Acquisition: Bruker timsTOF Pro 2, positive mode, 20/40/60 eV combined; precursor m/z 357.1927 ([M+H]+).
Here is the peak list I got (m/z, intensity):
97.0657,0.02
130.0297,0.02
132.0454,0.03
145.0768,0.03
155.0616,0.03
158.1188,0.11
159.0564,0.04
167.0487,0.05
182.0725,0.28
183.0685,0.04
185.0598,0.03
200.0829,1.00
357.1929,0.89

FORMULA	C19H24N4O3
SMILES	Cn1cc(NC(=O)N2CCOC3(CCOCC3)C2)c(-c2ccccc2)n1
NAME	N-(1-methyl-3-phenyl-1H-pyrazol-4-yl)-1,9-dioxa-4-azaspiro[5.5]undecane-4-carboxamide
